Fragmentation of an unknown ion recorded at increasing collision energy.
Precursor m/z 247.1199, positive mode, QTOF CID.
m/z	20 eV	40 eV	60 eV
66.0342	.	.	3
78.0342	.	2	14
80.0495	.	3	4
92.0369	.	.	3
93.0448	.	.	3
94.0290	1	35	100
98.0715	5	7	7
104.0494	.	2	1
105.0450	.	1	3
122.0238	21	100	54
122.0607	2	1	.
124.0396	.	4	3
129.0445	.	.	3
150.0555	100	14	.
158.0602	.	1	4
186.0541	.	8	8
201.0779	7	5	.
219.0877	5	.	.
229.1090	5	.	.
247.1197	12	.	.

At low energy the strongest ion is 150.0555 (C8H8NO2+), but at high energy 94.0290 (C5H4NO+) outgrows it.
Fragmented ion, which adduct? [M+H]+
Which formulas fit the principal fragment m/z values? 150.0555 C8H8NO2+, 122.0238 C6H4NO2+, 94.0290 C5H4NO+, 78.0342 C5H4N+
Top-ranked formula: C12H14N4O2
Report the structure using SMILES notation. C(=O)(Nc1ccn(C)n1)c1cccnc1OCC
State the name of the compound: 2-ethoxy-N-(1-methyl-1H-pyrazol-3-yl)pyridine-3-carboxamide
